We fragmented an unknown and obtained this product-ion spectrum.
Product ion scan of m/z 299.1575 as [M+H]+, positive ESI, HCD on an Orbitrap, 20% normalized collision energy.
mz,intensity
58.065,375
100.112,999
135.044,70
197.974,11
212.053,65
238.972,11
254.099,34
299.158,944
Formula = C18H22N2S
Smiles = CC(CN(C)C)CN1c2ccccc2Sc2ccccc21
Name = trimeprazine
